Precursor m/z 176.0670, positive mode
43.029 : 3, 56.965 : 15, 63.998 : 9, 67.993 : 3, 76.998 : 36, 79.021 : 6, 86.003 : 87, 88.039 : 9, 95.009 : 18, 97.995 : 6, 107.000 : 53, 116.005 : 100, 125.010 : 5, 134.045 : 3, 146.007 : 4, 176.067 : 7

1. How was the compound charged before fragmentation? [M+H]+
2. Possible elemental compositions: C5H9N3O4 (+2.4 ppm)
3. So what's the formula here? C5H9N3O4
4. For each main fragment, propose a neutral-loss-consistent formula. 125.010 C5H3NO3+, 107.000 C5HNO2+, 43.029 CH3N2+
5. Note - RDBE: 3
6. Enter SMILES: NC(N)=NC(CC(=O)O)C(=O)O
7. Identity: Guanidinosuccinic acid
8. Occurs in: Prunus persica, Malus pumila, Malus domestica, among others
9. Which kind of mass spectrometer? Orbitrap ID-X
10. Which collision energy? merged NCE 20/30/60
